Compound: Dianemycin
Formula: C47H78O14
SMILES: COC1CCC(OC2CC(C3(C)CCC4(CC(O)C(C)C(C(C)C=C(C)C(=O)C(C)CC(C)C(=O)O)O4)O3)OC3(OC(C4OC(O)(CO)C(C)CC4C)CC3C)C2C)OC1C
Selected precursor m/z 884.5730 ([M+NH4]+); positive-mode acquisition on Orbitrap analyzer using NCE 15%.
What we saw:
- dominant [> 30 %]: 253.180 [C15H25O3+]
- intermediate [5–30 %]: 125.096 [C8H13O+],235.170 [C15H23O2+]
- minor [≤ 5 %]: 129.090 [C7H13O2+],381.264 [C22H37O5+],433.260 [C25H37O6+],685.436
